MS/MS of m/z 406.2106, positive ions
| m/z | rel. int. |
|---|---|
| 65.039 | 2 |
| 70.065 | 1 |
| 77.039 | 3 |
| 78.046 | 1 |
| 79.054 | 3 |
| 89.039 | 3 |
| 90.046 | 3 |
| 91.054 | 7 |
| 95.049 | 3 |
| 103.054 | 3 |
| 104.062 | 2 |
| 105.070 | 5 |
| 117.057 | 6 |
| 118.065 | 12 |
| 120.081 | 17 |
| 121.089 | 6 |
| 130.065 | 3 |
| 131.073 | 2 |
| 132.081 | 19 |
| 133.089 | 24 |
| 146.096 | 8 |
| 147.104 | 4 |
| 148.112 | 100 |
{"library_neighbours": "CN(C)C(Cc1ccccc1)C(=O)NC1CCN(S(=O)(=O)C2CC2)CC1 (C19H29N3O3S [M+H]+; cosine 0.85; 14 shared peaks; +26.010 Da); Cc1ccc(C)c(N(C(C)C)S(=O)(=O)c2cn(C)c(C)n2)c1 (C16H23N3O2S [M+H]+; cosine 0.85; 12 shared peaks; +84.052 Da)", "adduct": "[M+H]+", "candidate_formulas": "C14H28ClF4N7 (+0.6 ppm), C22H26F3N3O (+1.3 ppm), C14H33FN3O7P (-1.7 ppm), C12H24F5N9O (+2.3 ppm), C16H28F5N3O3 (-4.3 ppm); 38 CHNOPSFCl formulas within 5 ppm", "formula": "C22H26F3N3O", "fragments": "148.112 C10H14N+; 133.089 C9H11N+; 132.081 C9H10N+; 120.081 C8H10N+; 118.065 C8H8N+", "diagnostic_ions": "91.054 = benzyl/tropylium", "smiles": "CC(NC(=O)C1CNCC1c1ccc(C(F)(F)F)cc1)c1ccc(N(C)C)cc1", "instrument": "Orbitrap ID-X, MSn scans merged into one pseudo-MS2", "collision_energy": "stepped or merged NCE 15/20/40/60"}
